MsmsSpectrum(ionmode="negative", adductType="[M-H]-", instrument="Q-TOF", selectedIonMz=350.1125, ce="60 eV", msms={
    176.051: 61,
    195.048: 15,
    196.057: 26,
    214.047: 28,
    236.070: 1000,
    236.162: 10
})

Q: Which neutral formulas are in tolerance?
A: C17H16F3N3O2 (+0.9 ppm), C14H25NO5S2 (+6.7 ppm), C12H22F4NO4P (-7.1 ppm), C15H24ClFNO3P (+8.9 ppm); 77 CHNOPSFCl formulas within 10 ppm
Q: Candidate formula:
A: C17H16F3N3O2
Q: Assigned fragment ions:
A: 236.070 C13H9F3N-
Q: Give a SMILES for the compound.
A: NC(=O)NCCC(=O)Nc1ccc(-c2ccccc2)c(C(F)(F)F)c1
